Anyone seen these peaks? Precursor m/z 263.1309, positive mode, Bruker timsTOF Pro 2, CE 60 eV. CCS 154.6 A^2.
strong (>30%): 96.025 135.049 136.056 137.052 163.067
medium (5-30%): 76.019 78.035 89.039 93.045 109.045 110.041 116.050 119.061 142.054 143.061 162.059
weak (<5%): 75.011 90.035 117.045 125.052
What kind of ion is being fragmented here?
[M+H]+
What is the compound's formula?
C13H15FN4O
Structural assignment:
c1(F)cccnc1N1CC(OC)CC1c1ncc[nH]1
